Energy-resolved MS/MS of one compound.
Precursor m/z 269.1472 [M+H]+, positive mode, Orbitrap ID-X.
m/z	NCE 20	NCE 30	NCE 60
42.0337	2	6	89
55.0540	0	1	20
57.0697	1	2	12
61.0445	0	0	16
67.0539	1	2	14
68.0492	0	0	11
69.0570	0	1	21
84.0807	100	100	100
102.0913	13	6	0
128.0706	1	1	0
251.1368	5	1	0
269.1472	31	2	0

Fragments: 102.0913 C5H12NO+, 84.0807 C5H10N+, 69.0570 C4H7N+, 68.0492 C4H6N+, 67.0539 C5H7+, 57.0697 C4H9+, 55.0540 C4H7+, 42.0337 C2H4N+
Formula: C11H19F3N2O2
Smiles: C(C)C1(O)CN(C(=O)NC(C(C)C)C(F)(F)F)C1
